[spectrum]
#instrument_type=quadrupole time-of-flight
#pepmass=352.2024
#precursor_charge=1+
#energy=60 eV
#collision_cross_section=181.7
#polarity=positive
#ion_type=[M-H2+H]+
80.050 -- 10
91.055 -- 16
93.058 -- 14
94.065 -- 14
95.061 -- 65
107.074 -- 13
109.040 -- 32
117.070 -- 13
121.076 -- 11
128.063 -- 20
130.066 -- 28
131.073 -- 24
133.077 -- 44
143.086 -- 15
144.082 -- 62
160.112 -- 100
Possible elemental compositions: C21H27N3O2 (+1.3 ppm), C15H33Cl2N5 (-1.5 ppm), C16H27F4N3O (+4.9 ppm); 31 CHNOPSFCl formulas within 10 ppm. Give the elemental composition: C21H27N3O2. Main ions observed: 160.112 C11H14N+; 144.082 C10H10N+; 95.061 C5H7N2+. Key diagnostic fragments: 91.055 = benzyl/tropylium. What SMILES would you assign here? Cn1cc(C2OCCCC2C(=O)N2Cc3ccccc3C(C)(C)C2)cn1.
